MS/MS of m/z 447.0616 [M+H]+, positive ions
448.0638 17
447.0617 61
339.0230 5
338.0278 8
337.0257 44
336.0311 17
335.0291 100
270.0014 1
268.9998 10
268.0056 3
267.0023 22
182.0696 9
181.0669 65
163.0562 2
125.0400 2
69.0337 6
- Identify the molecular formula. C18H20ClFN2O4S2
- For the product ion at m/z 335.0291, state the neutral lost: C6H5FO
- Deduced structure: O=C(CCCOc1ccc(F)cc1)N1CCN(S(=O)(=O)c2ccc(Cl)s2)CC1
- MS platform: Bruker timsTOF Pro 2
- Energy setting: 20 eV
- CCS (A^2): 200.9
